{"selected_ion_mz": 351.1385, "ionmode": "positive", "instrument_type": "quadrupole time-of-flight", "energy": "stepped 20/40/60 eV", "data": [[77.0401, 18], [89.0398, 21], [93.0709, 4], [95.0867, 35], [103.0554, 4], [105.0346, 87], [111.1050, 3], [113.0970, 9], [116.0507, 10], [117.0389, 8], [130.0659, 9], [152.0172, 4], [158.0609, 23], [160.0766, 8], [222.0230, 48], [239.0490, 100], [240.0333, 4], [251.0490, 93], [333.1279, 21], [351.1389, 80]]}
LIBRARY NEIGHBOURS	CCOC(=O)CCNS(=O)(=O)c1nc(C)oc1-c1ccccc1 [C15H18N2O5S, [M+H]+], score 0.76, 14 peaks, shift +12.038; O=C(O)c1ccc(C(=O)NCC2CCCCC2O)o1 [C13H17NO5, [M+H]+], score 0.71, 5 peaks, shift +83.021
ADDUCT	[M+H]+
FORMULA	C17H22N2O4S
PRECURSOR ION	C17H23N2O4S+
FRAGMENTS	251.0490 C11H11N2O3S+; 239.0490 C10H11N2O3S+; 222.0230 C10H8NO3S+; 158.0609 C10H8NO+; 95.0867 C7H11+
DIAGNOSTIC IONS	77.0401 = phenyl
SMILES	Cc1nc(S(=O)(=O)NCC2CCOC(C)C2)c(-c2ccccc2)o1
